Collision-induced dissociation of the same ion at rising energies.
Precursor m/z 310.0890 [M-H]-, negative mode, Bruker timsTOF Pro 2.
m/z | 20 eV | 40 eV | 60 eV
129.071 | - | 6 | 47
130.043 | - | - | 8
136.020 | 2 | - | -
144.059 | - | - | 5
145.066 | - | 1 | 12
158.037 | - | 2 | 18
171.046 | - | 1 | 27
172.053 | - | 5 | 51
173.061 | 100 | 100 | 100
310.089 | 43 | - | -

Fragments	173.061 C11H9O2-, 172.053 C11H8O2-, 158.037 C10H6O2-, 145.066 C10H9O-, 129.071 C10H9-
Formula	C18H14FNO3
Smiles	Cc1ccc2c(=O)cc(C(=O)Nc3ccc(F)cc3)oc2c1C
Name	N-(4-fluorophenyl)-7,8-dimethyl-4-oxo-4H-chromene-2-carboxamide
